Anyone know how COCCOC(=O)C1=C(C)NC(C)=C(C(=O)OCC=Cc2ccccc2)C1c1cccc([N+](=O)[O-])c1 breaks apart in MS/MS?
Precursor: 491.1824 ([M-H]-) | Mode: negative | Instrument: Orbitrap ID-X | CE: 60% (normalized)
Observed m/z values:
strong, >30%	45.9930 [NO2-]; 92.0263 [C6H4O-]; 207.0681; 224.0711 [C14H10NO2-]
medium, 5-30%	122.0243 [C6H4NO2-]; 149.0478 [C8H7NO2-]; 237.0661 [C14H9N2O2-]; 108.0213 [C6H4O2-]
